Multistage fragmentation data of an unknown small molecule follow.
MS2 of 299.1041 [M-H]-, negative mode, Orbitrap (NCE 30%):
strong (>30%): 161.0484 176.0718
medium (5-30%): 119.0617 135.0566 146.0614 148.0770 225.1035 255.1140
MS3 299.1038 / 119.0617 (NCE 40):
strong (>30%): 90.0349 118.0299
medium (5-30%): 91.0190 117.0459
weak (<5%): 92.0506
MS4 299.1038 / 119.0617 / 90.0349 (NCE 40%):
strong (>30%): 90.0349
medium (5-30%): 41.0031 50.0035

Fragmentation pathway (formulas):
C16H15N2O4-, minus C9H8O4 gives C7H7N2-, minus CH3N gives C6H4N-
Best-fit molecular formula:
C16H16N2O4
Molecular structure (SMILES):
COc1cccc(CN(C)C(=O)c2ccc(C(=O)O)cn2)c1
